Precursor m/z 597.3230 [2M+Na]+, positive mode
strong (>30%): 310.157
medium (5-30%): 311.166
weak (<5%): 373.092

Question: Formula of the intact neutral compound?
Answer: C13H25N3O2S
Question: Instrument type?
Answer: Bruker timsTOF Pro 2
Question: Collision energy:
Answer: 40 eV
Question: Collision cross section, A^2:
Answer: 253.9
